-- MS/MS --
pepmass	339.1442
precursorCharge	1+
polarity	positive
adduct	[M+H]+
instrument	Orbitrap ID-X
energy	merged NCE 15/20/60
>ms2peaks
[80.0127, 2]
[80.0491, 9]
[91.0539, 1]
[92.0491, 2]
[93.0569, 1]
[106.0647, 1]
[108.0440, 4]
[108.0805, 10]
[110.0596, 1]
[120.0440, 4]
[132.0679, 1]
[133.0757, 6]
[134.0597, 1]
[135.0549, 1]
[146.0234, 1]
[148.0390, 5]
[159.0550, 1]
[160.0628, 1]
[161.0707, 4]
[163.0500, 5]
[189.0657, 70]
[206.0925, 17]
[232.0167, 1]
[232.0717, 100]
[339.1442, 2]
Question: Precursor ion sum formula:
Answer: C18H19N4O3+
Question: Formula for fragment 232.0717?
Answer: C11H10N3O3+
Question: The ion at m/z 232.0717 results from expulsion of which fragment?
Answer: C7H9N
Question: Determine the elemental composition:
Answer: C18H18N4O3
Question: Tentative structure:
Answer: Cc1cccc(NC(=O)NCCn2nc(-c3ccco3)ccc2=O)c1
